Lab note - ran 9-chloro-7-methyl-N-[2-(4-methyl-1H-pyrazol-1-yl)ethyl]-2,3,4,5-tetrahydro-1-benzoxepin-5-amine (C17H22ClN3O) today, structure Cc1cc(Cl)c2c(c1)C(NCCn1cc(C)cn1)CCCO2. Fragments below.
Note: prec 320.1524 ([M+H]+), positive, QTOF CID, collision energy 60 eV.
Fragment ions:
77.039 4 C6H5+
83.061 5 C4H7N2+
91.055 29 C7H7+
103.055 10 C8H7+
115.055 16 C9H7+
116.062 14 C9H8+
117.070 14 C9H9+
127.031 3 C7H8Cl+
127.055 12 C10H7+
129.070 5 C10H9+
131.050 3 C9H7O+
131.086 16 C10H11+
139.031 32 C8H8Cl+
141.070 10 C11H9+
144.058 12
145.065 100 C10H9O+
155.026 19 C8H8ClO+
159.081 23 C11H11O+
160.089 27
